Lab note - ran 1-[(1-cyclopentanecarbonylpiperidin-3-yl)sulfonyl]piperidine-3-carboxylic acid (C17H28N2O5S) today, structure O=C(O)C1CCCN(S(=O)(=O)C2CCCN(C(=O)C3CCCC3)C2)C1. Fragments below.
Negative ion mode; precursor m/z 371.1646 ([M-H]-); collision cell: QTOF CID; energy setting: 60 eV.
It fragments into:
+++ [above 30% of base peak] | 128.0717	148.0436
++ [5-30%] | 63.9614	64.9692	88.9934	91.9797	130.0328	163.0544	231.1168
+ [below 5%] | 79.9812	82.0653	112.0769	178.1234	242.0865
CCS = 181.8
